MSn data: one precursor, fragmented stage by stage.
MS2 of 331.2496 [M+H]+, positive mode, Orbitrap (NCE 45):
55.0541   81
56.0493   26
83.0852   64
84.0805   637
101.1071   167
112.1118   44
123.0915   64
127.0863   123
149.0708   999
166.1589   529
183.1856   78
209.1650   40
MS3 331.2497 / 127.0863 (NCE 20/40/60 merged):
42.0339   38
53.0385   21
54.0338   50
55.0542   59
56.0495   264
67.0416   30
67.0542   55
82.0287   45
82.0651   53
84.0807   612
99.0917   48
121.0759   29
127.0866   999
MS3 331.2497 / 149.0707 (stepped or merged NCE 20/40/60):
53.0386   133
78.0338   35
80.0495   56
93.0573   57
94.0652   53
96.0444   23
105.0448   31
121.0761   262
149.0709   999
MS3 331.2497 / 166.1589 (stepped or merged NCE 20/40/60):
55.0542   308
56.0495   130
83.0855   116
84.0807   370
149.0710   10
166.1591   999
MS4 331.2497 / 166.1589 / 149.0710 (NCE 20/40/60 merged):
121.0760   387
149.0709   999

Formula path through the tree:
C19H31N4O+, minus C13H20N2 gives C6H11N2O+
C19H31N4O+, minus C11H22N2 gives C8H9N2O+
C19H31N4O+, minus C8H11N3O gives C11H20N+
Question: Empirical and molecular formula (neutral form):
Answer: C19H30N4O
Question: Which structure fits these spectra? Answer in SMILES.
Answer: Cc1ccc(NC(=O)NCC2CCCN2C2CCCCC2)c(C)n1
